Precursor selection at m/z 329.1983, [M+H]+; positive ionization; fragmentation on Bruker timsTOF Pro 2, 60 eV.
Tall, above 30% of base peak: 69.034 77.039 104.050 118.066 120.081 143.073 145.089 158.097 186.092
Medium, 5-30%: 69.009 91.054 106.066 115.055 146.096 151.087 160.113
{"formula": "C18H24N4O2", "smiles": "CC(=O)NC(C)(C)c1noc(C2CCN(c3ccccc3)C2C)n1"}
